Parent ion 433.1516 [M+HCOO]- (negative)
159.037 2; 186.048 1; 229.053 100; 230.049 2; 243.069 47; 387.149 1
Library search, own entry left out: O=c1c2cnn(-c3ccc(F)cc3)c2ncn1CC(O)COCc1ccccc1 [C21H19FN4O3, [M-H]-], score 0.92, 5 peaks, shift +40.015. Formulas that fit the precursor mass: C14H21F5N4O3 (0.0 ppm), C19H21FN4O4 (-3.3 ppm), C13H25N8O2PS (-6.4 ppm), C25H24O2S (+9.5 ppm); 118 CHNOPSFCl formulas within 10 ppm. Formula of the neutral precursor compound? C19H21FN4O4. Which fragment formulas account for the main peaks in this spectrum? 243.069 C12H8FN4O-, 229.053 C11H6FN4O-. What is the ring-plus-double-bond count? 11. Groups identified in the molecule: alcohol; benzene ring; pyrazole; pyrimidine; aryl fluoride. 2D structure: O=c1c2cnn(-c3ccc(F)cc3)c2ncn1CC(O)COC1CCOCC1. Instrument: Bruker timsTOF Pro 2. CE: 40 eV. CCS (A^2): 207.2.
